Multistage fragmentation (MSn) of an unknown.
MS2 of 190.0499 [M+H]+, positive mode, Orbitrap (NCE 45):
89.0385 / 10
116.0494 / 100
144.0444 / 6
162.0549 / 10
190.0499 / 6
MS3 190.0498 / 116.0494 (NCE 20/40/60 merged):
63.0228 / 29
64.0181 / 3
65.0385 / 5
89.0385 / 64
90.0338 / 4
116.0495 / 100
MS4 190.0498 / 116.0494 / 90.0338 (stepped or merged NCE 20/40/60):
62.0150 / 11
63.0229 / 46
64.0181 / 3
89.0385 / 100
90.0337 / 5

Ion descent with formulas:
C10H8NO3+, minus C2H2O3 gives C8H6N+, minus C2H2 gives C6H4N+
1. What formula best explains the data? C10H7NO3
2. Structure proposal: O=C(O)c1coc(-c2ccccc2)n1
